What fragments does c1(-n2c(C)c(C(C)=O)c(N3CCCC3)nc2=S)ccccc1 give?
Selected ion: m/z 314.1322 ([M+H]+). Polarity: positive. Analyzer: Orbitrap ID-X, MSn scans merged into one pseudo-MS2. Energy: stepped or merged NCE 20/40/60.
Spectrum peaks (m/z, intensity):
strong (>30%): 118.0649 314.1321 [C17H20N3OS+]
medium (5-30%): 51.0228 [C4H3+] 70.0648 [C4H8N+] 77.0384 [C6H5+] 91.0541 95.0490 105.0446 120.0806 162.1025 177.0480 [C9H9N2S+] 179.0637 [C9H11N2S+]
